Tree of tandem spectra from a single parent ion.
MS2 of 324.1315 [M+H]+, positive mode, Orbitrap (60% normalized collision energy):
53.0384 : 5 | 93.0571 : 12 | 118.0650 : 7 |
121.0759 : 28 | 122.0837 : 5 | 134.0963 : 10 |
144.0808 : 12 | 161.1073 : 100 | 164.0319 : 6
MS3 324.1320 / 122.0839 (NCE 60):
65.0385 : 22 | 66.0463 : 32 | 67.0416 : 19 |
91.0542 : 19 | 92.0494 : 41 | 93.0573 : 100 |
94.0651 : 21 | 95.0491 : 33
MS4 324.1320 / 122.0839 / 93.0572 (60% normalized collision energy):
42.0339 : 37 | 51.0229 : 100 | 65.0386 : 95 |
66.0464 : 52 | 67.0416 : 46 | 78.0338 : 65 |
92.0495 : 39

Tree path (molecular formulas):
C16H17F3N3O+, minus C9H7F3NO gives C7H10N2+, minus CH3N gives C6H7N+
- Give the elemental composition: C16H16F3N3O
- Give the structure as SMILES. Cc1cc(N2CCC(Oc3ccc(C(F)(F)F)cn3)C2)ccn1
